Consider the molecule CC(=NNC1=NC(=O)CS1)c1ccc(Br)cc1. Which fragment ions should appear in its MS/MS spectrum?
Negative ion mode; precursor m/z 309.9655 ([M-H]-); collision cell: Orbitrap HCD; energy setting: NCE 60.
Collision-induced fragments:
{235.9819, 56} = C9H7BrN3-
{78.9182, 100} = Br-
{72.9747, 29} = C2HOS-
{68.0010, 51} = C2N2O-
{57.9751, 15} = CNS-
